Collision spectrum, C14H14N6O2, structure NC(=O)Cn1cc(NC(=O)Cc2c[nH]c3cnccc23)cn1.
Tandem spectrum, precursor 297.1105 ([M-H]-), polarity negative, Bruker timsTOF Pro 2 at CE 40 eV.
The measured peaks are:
Tall:
129.0455 / 131.0617
Medium:
108.0214 / 130.0530 / 254.1035
Short:
108.0241 / 158.0486 / 174.0684 / 297.1145
